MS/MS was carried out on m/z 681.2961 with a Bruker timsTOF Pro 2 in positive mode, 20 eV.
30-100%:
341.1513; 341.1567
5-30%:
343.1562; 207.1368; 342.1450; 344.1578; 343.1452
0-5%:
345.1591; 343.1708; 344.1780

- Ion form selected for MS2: [2M+H]+
- Neutral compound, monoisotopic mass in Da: 340.1457
- Top-ranked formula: C16H24N2O4S
- Major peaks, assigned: 341.1513 C16H25N2O4S+
- Determine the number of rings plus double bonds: 6
- What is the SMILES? Cc1ccc(OC2CCN(S(=O)(=O)CCC3CCCO3)C2)cn1
